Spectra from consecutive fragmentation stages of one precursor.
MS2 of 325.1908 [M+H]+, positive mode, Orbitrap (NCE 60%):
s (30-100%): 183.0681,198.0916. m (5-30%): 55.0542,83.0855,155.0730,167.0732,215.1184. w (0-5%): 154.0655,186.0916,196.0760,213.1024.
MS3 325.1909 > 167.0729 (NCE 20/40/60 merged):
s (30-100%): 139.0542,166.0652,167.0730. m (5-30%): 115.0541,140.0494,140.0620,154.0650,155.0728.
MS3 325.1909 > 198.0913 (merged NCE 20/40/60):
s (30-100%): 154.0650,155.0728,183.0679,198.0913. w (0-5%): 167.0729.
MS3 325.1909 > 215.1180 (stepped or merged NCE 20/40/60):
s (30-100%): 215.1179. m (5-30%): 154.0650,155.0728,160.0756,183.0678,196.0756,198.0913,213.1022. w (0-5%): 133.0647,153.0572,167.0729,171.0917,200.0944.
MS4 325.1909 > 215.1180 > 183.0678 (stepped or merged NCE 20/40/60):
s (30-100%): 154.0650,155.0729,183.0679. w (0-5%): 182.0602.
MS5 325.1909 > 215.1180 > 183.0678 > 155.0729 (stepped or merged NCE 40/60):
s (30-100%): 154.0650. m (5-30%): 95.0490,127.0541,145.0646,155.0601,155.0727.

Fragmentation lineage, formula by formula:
C20H25N2O2+ -(C8H16NO2)-> C12H9N+
C20H25N2O2+ -(C7H13NO)-> C13H12NO+
C20H25N2O2+ -(C7H10O)-> C13H15N2O+ -(CH6N)-> C12H9NO+ -(CO)-> C11H9N+
formula: C20H24N2O2
smiles: C(=O)(CC1CCCC1)NCc1cccnc1-c1ccc(OC)cc1
name: 2-CYCLOPENTYL-N-{[2-(4-METHOXYPHENYL)PYRIDIN-3-YL]METHYL}ACETAMIDE
